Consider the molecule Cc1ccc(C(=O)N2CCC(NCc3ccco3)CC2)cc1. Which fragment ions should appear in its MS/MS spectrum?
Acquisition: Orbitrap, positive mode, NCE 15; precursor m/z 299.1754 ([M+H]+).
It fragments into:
#m/e	int
81.0333	100
119.0490	6
138.0912	4
202.1225	8
299.1757	30
